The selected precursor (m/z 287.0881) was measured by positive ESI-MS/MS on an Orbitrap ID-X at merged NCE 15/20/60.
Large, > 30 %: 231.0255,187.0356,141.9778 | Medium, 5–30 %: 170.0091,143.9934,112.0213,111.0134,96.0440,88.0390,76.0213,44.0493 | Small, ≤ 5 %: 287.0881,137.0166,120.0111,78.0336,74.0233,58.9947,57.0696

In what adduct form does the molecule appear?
[M+H]+
Formula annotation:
C12H18N2O2S2
Give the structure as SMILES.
CC(C)(C)OC(=O)NCCSSc1ccccn1
